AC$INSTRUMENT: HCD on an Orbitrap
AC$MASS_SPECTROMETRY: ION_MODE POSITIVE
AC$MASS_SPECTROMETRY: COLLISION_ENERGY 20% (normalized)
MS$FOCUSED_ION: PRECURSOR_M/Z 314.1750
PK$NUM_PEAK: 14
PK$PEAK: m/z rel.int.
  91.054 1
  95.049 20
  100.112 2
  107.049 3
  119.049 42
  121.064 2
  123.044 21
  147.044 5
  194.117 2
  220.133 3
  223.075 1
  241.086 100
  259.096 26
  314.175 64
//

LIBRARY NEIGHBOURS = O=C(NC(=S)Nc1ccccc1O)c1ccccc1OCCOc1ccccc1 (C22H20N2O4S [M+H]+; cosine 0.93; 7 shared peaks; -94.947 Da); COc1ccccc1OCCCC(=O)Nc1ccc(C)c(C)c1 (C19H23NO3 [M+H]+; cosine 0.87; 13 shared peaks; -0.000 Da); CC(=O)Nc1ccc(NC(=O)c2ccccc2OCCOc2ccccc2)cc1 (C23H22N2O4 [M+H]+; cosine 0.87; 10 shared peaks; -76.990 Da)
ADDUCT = [M+H]+
FORMULA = C19H23NO3
FRAGMENTS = 241.086 C15H13O3+; 123.044 C7H7O2+; 119.049 C8H7O+
SMILES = CCN(CC)C(=O)c1ccccc1OCCOc1ccccc1
